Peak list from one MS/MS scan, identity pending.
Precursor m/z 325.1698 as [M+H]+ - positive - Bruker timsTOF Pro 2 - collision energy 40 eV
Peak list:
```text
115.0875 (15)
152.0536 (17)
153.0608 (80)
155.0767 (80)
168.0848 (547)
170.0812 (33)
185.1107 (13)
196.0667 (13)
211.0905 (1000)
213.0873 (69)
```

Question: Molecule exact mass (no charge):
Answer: 324.1620
Question: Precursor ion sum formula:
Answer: C15H25N4O2S+
Question: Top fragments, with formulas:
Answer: 211.0905 C10H15N2OS+; 168.0848 C9H14NS+; 155.0767 C8H13NS+; 153.0608 C8H11NS+
Question: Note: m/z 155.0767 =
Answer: C8H13NS+
Question: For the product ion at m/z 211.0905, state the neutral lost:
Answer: C5H10N2O
Question: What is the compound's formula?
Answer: C15H24N4O2S
Question: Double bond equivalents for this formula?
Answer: 6
Question: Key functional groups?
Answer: amide, urea, thiazole
Question: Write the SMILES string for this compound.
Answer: CC(C)(C)c1csc(CCNC(=O)NCC(=O)NC2CC2)n1
Question: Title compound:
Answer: 2-({[2-(4-tert-butyl-1,3-thiazol-2-yl)ethyl]carbamoyl}amino)-N-cyclopropylacetamide
